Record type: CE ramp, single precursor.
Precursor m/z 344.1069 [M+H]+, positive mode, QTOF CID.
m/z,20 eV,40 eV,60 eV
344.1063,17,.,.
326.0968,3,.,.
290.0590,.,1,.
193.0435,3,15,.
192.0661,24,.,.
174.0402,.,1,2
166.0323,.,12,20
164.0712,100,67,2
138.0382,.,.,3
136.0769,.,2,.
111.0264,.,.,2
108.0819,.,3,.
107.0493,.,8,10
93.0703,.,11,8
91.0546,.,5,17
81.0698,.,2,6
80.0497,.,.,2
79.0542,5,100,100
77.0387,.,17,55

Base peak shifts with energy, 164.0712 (C9H10NO2+) first, then 79.0542 (C6H7+) at the top of the ramp.
Fragments	193.0435 C9H9N2OS+; 192.0661 C10H10NO3+; 166.0323 C8H8NOS+; 164.0712 C9H10NO2+; 93.0703 C7H9+; 91.0546 C7H7+; 79.0542 C6H7+; 77.0387 C6H5+
Formula	C17H17N3O3S
Smiles	Cc1sc(NC(=O)CN2C(=O)C3CC=CCC3C2=O)c(C#N)c1C
